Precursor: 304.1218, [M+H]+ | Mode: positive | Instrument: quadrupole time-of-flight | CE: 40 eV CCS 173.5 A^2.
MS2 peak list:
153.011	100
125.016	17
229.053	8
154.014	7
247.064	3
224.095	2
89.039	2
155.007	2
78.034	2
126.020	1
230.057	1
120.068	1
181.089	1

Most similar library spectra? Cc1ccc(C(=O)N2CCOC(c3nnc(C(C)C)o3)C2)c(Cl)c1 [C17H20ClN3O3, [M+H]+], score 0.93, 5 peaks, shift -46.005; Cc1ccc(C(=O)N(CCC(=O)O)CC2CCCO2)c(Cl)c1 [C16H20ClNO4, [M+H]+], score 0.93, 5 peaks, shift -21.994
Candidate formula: C16H18ClN3O
Diagnostic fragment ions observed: 125.016 = chlorobenzyl
In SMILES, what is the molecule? Cc1ccc(C(=O)Nc2cc(CN(C)C)ccn2)c(Cl)c1
